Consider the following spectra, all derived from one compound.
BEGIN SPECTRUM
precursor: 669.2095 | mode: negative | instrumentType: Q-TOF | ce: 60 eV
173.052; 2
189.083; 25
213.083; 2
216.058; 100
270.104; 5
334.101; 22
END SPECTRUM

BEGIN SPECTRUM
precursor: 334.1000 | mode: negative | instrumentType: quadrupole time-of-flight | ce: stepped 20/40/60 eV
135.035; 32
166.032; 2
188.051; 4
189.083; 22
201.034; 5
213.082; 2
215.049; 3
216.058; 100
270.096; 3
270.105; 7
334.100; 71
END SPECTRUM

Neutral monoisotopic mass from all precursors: 335.1084 from 669.2095 as [2M-H]-; 335.1073 from 334.1000 as [M-H]-.
FORMULA	C16H15F2N3O3
FRAGMENTS	from the [2M-H]- precursor, 334.101 C16H14F2N3O3-; 270.104 C15H13FN3O-; 216.058 C11H7FN3O-
SMILES	Cn1cc(C(=O)N2CCC(C(=O)O)C2)c(-c2ccc(F)cc2F)n1
